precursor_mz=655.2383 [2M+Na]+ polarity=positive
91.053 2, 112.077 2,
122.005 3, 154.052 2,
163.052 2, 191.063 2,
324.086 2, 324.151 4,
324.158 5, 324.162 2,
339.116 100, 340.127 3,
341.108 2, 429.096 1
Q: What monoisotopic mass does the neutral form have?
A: 316.1245
Q: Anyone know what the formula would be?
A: C17H20N2O2S
Q: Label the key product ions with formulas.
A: 122.005 C6H4NS+
Q: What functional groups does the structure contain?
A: amide; methoxy; benzene ring; thiazole
Q: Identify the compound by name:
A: N-[cyclopropyl(4-methyl-1,3-thiazol-2-yl)methyl]-2-(2-methoxyphenyl)acetamide
Q: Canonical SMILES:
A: COc1ccccc1CC(=O)NC(c1nc(C)cs1)C1CC1
Q: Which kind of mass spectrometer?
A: Bruker timsTOF Pro 2
Q: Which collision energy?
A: 60 eV
Q: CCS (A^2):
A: 249.0
